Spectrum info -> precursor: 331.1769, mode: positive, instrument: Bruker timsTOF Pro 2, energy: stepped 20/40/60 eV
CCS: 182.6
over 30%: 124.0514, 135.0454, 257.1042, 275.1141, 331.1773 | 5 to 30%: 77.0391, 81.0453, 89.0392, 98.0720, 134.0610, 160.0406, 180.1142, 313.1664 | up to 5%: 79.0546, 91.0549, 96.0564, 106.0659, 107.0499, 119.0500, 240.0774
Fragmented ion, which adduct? [M+H]+. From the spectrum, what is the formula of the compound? C17H22N4O3. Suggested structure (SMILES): CCC(C)n1ncc(NC(=O)NCc2cccc(C(=O)O)c2)c1C. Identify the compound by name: 3-[({[1-(butan-2-yl)-5-methyl-1H-pyrazol-4-yl]carbamoyl}amino)methyl]benzoic acid.
